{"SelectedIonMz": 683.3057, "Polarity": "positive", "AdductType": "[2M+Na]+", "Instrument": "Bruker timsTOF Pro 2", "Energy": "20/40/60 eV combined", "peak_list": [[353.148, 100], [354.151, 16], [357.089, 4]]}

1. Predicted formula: C18H22N2O4
2. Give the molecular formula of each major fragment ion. 353.148 C18H22N2NaO4+
